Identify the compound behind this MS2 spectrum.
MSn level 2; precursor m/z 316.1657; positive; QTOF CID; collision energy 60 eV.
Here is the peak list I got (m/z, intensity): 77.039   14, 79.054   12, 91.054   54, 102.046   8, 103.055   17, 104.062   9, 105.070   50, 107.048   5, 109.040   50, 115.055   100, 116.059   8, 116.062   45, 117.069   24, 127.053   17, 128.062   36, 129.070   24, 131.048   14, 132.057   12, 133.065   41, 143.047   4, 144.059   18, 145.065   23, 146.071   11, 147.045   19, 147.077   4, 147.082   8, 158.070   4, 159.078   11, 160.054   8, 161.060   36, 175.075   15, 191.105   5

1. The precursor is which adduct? [M+H]+
2. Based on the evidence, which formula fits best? C17H21N3O3
3. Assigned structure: C=CCc1cc(CNC(=O)c2cnn(C)c2)cc(OC)c1OC
